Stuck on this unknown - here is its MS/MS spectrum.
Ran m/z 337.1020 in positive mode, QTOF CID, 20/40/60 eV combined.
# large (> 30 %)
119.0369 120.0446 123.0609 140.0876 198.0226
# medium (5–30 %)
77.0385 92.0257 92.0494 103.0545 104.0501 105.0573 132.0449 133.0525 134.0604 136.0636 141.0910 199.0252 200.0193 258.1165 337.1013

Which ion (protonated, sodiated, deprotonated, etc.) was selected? [M+H]+. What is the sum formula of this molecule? C16H17FN2O3S. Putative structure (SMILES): CS(=O)(=O)Nc1ccccc1C(=O)NCCc1ccccc1F.
